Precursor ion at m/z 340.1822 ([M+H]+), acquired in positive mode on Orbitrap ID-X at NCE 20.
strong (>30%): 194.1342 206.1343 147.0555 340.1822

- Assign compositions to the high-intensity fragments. 206.1343 C13H17FN+, 194.1342 C12H17FN+, 147.0555 C8H7N2O+
- Formula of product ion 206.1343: C13H17FN+
- Neutral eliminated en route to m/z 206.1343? C7H6N2O
- Molecular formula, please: C20H22FN3O
- Ring/double-bond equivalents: 11
- Compound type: Piperidines / Benzylpiperidines
- Contained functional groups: phenol; tertiary amine; benzene ring; piperidine; imidazole; aryl fluoride
- Inferred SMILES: C1CN(Cc2nc3ccc(O)cc3[nH]2)CCC1Cc1ccccc1F
